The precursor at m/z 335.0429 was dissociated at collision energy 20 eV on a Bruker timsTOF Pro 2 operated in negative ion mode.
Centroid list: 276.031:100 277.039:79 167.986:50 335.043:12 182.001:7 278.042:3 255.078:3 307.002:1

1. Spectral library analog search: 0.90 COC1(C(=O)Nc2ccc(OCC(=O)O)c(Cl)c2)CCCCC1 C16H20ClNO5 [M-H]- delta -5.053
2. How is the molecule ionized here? [M-H]-
3. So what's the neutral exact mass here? 336.0513
4. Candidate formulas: C14H13N2O6P (-2.8 ppm), C15H13ClN2O5 (-3.3 ppm), C8H13Cl2F3N6O (+6.5 ppm), C7H13ClF3N6O2P (+7.0 ppm); 110 CHNOPSFCl formulas within 10 ppm
5. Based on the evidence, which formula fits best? C15H13ClN2O5
6. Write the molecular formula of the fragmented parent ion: C15H12ClN2O5-
7. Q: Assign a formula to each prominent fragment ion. 277.039 C13H10ClN2O3-; 276.031 C13H9ClN2O3-; 167.986 C7H3ClNO2-
8. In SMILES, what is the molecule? O=C(O)COc1ccc(NC(=O)c2cc(C3CC3)no2)cc1Cl
